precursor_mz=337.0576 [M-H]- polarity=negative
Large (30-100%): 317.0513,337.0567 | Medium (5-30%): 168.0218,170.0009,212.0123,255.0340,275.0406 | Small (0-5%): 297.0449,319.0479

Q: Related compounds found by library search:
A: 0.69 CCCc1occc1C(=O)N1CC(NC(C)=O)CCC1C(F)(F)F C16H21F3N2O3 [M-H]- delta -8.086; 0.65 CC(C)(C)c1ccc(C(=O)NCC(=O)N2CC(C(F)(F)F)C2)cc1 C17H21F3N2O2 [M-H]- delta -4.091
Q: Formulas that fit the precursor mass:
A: C13H14ClF3N2O3 (+1.1 ppm), C17H17ClFO2P (+3.0 ppm), C16H13ClF2N2O2 (+4.5 ppm), C12H17F2N2O3PS (-5.0 ppm); 107 CHNOPSFCl formulas within 10 ppm
Q: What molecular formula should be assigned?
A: C13H14ClF3N2O3
Q: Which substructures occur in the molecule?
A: amide; alcohol; benzene ring; trifluoromethyl; aryl chloride
Q: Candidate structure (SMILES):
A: CC(=O)Nc1ccc(Cl)c(C(=O)N(CCO)CC(F)(F)F)c1
Q: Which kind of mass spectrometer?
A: Bruker timsTOF Pro 2
Q: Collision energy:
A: 20 eV
Q: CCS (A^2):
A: 163.8
